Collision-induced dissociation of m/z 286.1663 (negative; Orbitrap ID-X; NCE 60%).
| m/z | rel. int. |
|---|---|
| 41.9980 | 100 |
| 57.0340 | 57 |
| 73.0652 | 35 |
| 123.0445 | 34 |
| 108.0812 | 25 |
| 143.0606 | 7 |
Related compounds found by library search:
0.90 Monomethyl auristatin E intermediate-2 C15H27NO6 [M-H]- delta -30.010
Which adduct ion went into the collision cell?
[M-H]-
Formulas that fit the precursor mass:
C10H21F4N5 (+0.9 ppm), C14H25NO5 (+1.1 ppm), C15H21N5O (-3.6 ppm); 5 CHNOPSFCl formulas within 5 ppm
What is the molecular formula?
C14H25NO5
Assign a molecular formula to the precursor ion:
C14H24NO5-
What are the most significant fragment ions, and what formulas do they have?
123.0445 C7H7O2-; 108.0812 C7H10N-; 73.0652 C4H9O-; 57.0340 C3H5O-; 41.9980 CNO-
Degrees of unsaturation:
3
What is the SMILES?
COC(C(C)C(=O)O)C1CCCN1C(=O)OC(C)(C)C
